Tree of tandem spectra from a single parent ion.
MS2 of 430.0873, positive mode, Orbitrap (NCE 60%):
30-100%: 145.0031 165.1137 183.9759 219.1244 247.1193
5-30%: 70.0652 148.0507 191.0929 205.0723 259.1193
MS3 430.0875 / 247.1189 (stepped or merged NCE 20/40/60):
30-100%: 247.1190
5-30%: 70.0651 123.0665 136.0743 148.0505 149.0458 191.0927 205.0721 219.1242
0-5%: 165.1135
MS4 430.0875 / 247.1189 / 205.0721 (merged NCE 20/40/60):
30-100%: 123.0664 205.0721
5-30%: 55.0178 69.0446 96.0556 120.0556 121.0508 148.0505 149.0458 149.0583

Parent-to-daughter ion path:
C19H21BrN5O2+, minus C7H6BrN gives C12H15N4O2+, minus C3H6 gives C9H9N4O2+
adduct	[M+H]+
formula	C19H20BrN5O2
smiles	O=C(Nc1cncnc1N1CCCC1)C1CC(=O)N(c2cccc(Br)c2)C1
